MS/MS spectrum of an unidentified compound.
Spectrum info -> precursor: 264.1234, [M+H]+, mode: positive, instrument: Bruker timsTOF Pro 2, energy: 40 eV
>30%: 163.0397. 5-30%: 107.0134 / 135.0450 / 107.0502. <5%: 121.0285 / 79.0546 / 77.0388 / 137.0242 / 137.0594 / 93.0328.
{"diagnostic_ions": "77.0388 = phenyl", "formula": "C14H17NO4", "groups": "amide, alcohol, benzene ring", "smiles": "CC1(O)CC(NC(=O)c2cccc3c2OCCO3)C1", "name": "N-[(1r,3s)-3-hydroxy-3-methylcyclobutyl]-2,3-dihydro-1,4-benzodioxine-5-carboxamide"}
